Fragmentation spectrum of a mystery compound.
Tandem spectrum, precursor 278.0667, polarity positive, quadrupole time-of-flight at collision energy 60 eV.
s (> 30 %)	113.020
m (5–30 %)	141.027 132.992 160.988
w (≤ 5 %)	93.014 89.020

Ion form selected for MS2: [M+H]+
How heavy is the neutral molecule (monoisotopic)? 277.0584
Which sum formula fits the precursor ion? C11H14F2NO3S+
Exercise: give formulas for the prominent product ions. 160.988 C6H3F2OS+; 113.020 C6H3F2+; 93.014 C6H2F+
How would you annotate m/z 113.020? C6H3F2+
Seeing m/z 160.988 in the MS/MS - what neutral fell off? C5H11NO2
Identify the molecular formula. C11H13F2NO3S
Rings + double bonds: 5
Does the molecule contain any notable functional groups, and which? amide, benzene ring, aryl fluoride
Best-matching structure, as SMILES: CC(=O)NCCCS(=O)(=O)c1ccc(F)c(F)c1
Which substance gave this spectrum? N-[3-(3,4-difluorobenzenesulfonyl)propyl]acetamide
